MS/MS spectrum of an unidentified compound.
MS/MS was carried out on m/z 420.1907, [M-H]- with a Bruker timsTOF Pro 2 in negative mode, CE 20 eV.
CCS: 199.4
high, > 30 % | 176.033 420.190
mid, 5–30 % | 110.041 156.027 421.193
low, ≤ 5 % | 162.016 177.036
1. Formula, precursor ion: C22H25F3N3O2-
2. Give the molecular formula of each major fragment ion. 176.033 C7H5F3NO-; 156.027 C7H4F2NO-
3. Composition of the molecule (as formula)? C22H26F3N3O2
4. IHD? 10
5. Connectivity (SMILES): CC1CCCN(Cc2ccccc2CNC(=O)Cn2cc(C(F)(F)F)ccc2=O)C1
